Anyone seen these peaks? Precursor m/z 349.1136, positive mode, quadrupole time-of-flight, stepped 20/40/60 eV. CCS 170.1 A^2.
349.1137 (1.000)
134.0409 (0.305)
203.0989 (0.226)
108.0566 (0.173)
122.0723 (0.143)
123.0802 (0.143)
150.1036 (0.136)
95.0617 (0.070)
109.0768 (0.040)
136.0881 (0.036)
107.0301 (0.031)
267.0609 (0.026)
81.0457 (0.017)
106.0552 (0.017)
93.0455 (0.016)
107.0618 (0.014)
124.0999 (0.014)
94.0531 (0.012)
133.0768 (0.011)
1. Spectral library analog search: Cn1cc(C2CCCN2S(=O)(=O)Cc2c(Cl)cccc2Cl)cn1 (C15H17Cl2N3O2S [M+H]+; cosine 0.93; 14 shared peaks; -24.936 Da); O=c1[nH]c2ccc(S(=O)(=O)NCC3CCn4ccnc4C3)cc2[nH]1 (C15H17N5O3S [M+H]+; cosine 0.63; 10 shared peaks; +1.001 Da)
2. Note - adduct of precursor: [M+H]+
3. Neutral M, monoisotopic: 348.1056
4. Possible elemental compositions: C16H17FN4O2S (+2.0 ppm), C16H12N8O2 (-5.7 ppm), C9H17F4N6O2P (-6.8 ppm), C11H26ClN2O4PS (+6.8 ppm); 101 CHNOPSFCl formulas within 10 ppm
5. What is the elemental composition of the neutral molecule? C16H17FN4O2S
6. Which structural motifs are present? nitrile, sulfonamide, benzene ring, pyrrolidine, pyrazole, aryl fluoride
7. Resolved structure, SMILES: Cn1cc(C2CCCN2S(=O)(=O)Cc2cc(C#N)ccc2F)cn1
